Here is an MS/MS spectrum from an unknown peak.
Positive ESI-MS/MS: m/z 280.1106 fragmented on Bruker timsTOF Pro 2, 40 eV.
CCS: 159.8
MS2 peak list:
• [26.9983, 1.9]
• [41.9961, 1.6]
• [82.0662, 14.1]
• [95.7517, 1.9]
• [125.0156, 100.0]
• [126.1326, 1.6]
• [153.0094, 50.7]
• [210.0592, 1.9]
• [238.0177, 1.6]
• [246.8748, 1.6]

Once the [M+H-H2O]+ adduct is accounted for, M = 280.1106 + 17.0033 = 297.1139 Da.
Tolerance 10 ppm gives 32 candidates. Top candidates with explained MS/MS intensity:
C15H20ClNO3 +2.4 ppm, 94%
C14H20NO4P +3.0 ppm, 94%
C13H16FN3O4 +4.7 ppm, 94%
C9H21ClN5O2P +5.9 ppm, 94%
C8H17ClFN7O2 +7.6 ppm, 94%
The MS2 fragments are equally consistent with C15H20ClNO3 and with C14H20NO4P; C15H20ClNO3 is the formula (+2.4 ppm, RDBE 6).
Can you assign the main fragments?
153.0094 C8H6ClO+, loss of C7H13NO
125.0156 C7H6Cl+, loss of C8H13NO2; chlorobenzyl
82.0662 C5H8N+, loss of C10H11ClO2
Fragment-to-structure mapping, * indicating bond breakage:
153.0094 *C(=O)c1cccc(C)c1Cl
125.0156 *c1cccc(C)c1Cl
In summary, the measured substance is C1C(OCC)CC1(O)CNC(=O)c1cccc(C)c1Cl, of composition C15H20ClNO3.
